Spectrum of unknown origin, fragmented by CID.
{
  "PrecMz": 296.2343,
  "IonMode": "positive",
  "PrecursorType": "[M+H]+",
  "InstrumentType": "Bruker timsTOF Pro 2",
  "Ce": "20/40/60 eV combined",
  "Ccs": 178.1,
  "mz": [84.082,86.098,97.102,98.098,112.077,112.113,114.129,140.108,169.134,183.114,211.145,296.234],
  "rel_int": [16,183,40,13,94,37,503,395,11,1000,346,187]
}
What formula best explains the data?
C16H29N3O2
Molecular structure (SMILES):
CC1CC(C)CN(C(=O)NCCC(=O)N2CCCCC2)C1
